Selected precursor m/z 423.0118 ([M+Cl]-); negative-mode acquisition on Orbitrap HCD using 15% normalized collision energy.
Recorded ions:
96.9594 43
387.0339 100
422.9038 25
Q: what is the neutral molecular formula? C18H17BrN2O3. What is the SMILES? O=C(Nc1ccc2c(c1)N(C(=O)C1CC1)CCC2)c1ccc(Br)o1.
